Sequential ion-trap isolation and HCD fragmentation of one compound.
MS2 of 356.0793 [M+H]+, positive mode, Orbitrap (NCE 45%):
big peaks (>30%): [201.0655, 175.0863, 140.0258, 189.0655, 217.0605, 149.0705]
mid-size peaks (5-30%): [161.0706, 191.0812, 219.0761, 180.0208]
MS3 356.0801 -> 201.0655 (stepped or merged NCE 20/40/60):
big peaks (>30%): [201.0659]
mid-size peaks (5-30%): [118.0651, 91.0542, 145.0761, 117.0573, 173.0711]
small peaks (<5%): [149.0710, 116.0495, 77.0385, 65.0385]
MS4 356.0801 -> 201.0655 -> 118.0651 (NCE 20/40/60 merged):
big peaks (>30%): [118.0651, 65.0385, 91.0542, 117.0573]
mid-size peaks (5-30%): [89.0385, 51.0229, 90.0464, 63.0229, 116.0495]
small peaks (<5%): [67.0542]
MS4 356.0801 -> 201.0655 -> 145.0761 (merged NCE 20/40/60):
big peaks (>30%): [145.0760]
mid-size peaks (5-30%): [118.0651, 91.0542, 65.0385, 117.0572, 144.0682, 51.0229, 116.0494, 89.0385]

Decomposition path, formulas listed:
C18H15ClN3O3+ -(C7H6ClNO)-> C11H9N2O2+ -(C3HNO2)-> C8H8N+
C18H15ClN3O3+ -(C7H6ClNO)-> C11H9N2O2+ -(C2O2)-> C9H9N2+
- what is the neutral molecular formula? C18H14ClN3O3
- SMILES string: c1ccc(N2CC(=O)Nc3c(oc4nc(C)cc(C)c34)C2=O)cc1Cl
